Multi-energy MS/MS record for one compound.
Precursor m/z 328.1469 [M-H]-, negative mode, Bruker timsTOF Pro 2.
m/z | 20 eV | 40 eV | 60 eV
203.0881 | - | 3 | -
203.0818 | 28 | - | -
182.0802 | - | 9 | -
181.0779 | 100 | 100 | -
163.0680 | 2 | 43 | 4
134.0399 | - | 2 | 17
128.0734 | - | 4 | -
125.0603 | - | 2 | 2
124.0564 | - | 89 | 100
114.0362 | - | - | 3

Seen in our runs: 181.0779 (C9H10FN2O-) tops the low-energy scan, 124.0564 (C7H7FN-) tops the high-energy scan.
Which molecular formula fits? C18H20FN3O2
Structure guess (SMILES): c1cc(CNC(=O)NCC(=O)Nc2ccc(F)cc2C)ccc1C
